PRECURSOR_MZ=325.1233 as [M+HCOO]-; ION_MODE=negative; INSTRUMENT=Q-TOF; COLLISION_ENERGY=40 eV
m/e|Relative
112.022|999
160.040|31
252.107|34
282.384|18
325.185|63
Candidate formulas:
C14H20N2O2S (+2.0 ppm), C12H22FO4P (+4.0 ppm), C9H21ClN6S (+5.0 ppm), C16H21ClO2 (+7.5 ppm); 23 CHNOPSFCl formulas within 10 ppm
Which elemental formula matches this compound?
C14H20N2O2S
Precursor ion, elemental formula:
C15H21N2O4S-
Product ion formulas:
252.107 C13H18NO2S-, 112.022 C5H6NS-
What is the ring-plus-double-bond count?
6
Exam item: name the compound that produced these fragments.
1-(4-methylthiophen-3-yl)-3-[1-(oxan-2-yl)cyclopropyl]urea
Identify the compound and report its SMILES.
Cc1cscc1NC(=O)NC1(C2CCCCO2)CC1
